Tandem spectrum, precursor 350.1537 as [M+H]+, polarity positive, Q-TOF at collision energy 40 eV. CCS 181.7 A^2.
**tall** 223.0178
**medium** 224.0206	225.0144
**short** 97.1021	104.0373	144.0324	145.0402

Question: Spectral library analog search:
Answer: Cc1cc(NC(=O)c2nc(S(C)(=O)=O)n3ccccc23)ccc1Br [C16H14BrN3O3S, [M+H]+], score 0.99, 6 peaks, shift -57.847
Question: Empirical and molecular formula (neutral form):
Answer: C17H23N3O3S
Question: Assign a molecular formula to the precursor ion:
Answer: C17H24N3O3S+
Question: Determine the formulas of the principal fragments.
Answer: 145.0402 C8H5N2O+
Question: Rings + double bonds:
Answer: 8
Question: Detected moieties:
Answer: amide; sulfone; pyridine; imidazole
Question: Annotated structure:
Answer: CC1CCCCC1N(C)C(=O)c1nc(S(C)(=O)=O)n2ccccc12
